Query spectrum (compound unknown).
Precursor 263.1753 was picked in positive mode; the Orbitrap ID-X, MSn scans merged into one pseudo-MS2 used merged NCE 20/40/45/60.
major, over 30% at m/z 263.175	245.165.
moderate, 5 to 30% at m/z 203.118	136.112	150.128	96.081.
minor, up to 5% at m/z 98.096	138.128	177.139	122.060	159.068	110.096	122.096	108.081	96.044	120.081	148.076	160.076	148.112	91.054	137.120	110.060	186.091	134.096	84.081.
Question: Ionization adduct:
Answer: [M+H]+
Question: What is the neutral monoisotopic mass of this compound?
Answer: 262.1681
Question: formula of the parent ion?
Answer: C15H23N2O2+
Question: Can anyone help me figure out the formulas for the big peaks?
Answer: 245.165 C15H21N2O+, 203.118 C12H15N2O+, 177.139 C11H17N2+, 150.128 C10H16N+, 138.128 C9H16N+, 136.112 C9H14N+, 98.096 C6H12N+, 96.081 C6H10N+
Question: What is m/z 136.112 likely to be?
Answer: C9H14N+
Question: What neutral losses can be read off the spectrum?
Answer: H2O (water) to 245.165
Question: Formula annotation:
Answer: C15H22N2O2
Question: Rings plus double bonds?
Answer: 6
Question: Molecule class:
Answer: Matrine alkaloids
Question: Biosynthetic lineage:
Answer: Alkaloids / Lysine alkaloids / Quinolizidine alkaloids
Question: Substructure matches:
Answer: lactam; piperidine
Question: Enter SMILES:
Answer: O=C1C=CCC2C3CCC[N+]4([O-])CCCC(CN12)C34
Question: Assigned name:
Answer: Oxysophocarpine
